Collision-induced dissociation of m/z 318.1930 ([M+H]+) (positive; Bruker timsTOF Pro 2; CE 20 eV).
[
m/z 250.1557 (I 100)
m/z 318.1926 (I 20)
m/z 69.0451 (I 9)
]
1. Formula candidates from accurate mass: C16H23N5O2 (+1.7 ppm), C13H27ClF3N3 (+3.7 ppm), C13H27N5O2S (-8.9 ppm), C11H21F2N9 (-9.7 ppm); 15 CHNOPSFCl formulas within 10 ppm
2. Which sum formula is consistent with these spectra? C16H23N5O2
3. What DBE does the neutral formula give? 8
4. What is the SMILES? O=C(c1cc(C(C)C)on1)N1CCN(CC)C(c2ncc[nH]2)C1
